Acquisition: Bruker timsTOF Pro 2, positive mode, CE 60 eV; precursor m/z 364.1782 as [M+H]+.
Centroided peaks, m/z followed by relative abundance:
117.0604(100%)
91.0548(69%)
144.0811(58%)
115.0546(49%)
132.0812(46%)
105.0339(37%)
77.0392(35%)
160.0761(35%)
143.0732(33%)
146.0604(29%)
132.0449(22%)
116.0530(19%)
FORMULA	C20H21N5O2
PRECURSOR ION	C20H22N5O2+
FRAGMENTS	144.0811 C10H10N+; 132.0812 C9H10N+; 115.0546 C9H7+; 105.0339 C7H5O+; 77.0392 C6H5+
DIAGNOSTIC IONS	105.0339 = benzoyl, 77.0392 = phenyl
SMILES	Cc1nc(-c2cccc(NC(=O)c3ccccc3N3CCOCC3)c2)n[nH]1
